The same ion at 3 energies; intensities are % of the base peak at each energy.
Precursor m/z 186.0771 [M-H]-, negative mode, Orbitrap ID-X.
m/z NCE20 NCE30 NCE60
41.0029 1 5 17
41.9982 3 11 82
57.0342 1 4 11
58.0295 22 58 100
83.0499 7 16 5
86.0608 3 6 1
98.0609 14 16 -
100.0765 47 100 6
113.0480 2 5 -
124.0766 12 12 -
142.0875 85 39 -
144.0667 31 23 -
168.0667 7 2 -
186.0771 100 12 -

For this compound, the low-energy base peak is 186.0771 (C8H12NO4-) and the high-energy base peak is 58.0295 (C2H4NO-).
fragments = 144.0667 C6H10NO3-; 142.0875 C7H12NO2-; 124.0766 C7H10NO-; 100.0765 C5H10NO-; 98.0609 C5H8NO-; 83.0499 C5H7O-; 58.0295 C2H4NO-; 57.0342 C3H5O-
formula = C8H13NO4
smiles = CC(=O)NC(C)C(=O)CCC(=O)O
name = Alaremycin 2
